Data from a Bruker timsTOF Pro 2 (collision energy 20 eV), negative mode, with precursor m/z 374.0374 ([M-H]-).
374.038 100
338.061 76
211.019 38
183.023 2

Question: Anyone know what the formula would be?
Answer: C17H14ClN3O3S
Question: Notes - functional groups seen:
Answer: amide; sulfonamide; benzene ring; pyridine; aryl chloride
Question: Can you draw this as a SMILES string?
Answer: NS(=O)(=O)c1cccc(CNC(=O)c2cc(Cl)c3ccccc3n2)c1
